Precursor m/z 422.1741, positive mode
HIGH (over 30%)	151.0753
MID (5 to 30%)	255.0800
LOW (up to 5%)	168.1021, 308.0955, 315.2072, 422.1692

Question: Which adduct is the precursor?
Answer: [M+H]+
Question: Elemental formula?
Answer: C20H27N3O5S
Question: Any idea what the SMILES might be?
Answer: COc1ccc(OC)c(CNC(=O)c2[nH]c(C)c(S(=O)(=O)N3CCCC3)c2C)c1
Question: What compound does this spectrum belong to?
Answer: N-[(2,5-DIMETHOXYPHENYL)METHYL]-3,5-DIMETHYL-4-(PYRROLIDINE-1-SULFONYL)-1H-PYRROLE-2-CARBOXAMIDE
Question: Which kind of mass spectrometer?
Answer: Orbitrap ID-X
Question: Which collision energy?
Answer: 20% (normalized)
